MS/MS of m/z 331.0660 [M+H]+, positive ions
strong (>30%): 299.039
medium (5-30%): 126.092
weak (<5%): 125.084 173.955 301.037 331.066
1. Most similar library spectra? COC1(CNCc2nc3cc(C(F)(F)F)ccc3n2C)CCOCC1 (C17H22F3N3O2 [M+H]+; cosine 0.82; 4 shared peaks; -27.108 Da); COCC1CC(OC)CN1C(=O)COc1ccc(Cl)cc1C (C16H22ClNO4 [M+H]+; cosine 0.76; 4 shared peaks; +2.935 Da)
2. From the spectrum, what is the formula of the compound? C13H19BrN2O3
3. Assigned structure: COC(CN1CCC(Oc2cncc(Br)c2)C1)OC
4. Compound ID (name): 3-bromo-5-{[1-(2,2-dimethoxyethyl)pyrrolidin-3-yl]oxy}pyridine
5. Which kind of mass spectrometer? Bruker timsTOF Pro 2
6. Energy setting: 20 eV
7. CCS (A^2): 169.9
